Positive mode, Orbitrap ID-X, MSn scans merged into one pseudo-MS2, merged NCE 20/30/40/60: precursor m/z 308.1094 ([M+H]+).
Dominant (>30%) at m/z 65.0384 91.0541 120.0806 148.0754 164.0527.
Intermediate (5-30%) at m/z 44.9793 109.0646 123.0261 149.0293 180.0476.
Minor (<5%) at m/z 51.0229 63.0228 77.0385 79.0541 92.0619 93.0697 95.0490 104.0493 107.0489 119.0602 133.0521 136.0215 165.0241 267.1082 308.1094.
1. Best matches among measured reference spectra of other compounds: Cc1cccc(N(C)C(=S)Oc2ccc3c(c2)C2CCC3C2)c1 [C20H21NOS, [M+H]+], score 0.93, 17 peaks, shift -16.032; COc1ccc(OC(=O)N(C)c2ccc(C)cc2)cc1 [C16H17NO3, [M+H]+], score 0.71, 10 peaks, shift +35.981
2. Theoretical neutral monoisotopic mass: 307.1031
3. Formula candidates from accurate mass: C10H17N3O8 (+1.8 ppm), C10H21Cl2F2N3O (-2.8 ppm), C19H17NOS (-3.1 ppm), C11H16ClF2N5O (+3.2 ppm); 23 CHNOPSFCl formulas within 5 ppm
4. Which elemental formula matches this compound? C19H17NOS
5. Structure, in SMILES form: c1cc2ccccc2cc1OC(=S)N(C)c1cccc(C)c1
6. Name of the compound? tolnaftate
